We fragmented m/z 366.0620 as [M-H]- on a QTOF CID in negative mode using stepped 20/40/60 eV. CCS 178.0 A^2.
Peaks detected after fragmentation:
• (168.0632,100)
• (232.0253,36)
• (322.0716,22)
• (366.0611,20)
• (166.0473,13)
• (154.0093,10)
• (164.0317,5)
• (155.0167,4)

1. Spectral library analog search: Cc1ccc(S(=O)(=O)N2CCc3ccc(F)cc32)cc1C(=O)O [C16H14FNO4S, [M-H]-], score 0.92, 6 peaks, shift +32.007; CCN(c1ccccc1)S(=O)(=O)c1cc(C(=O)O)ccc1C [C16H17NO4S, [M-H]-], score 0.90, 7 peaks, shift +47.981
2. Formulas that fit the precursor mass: C17H15F2NO4S (+0.8 ppm), C12H10F5N5O3 (-3.0 ppm), C14H14ClF4N3O2 (-4.9 ppm), C16H17NO7S (-9.0 ppm); 135 CHNOPSFCl formulas within 10 ppm
3. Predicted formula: C17H15F2NO4S
4. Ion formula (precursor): C17H14F2NO4S-
5. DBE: 10
6. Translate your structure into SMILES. Cc1ccc(S(=O)(=O)N2CCCc3c(F)cc(F)cc32)cc1C(=O)O
